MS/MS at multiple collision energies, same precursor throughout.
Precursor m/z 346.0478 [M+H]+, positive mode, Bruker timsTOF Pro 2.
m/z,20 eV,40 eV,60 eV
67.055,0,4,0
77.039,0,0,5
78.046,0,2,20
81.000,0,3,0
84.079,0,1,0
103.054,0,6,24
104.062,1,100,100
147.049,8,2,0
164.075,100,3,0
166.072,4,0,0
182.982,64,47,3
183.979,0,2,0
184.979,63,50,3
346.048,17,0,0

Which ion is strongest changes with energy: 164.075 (C6H14NO2S+) at the low end, 104.062 (C8H8+) at the high end.
1. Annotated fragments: 182.982 C8H8Br+; 164.075 C6H14NO2S+; 104.062 C8H8+; 103.054 C8H7+; 78.046 C6H6+
2. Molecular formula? C14H20BrNO2S
3. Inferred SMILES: CC(NCC1(CS(C)(=O)=O)CC1)c1ccc(Br)cc1
4. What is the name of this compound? [(1R)-1-(4-bromophenyl)ethyl]({[1-(methanesulfonylmethyl)cyclopropyl]methyl})amine
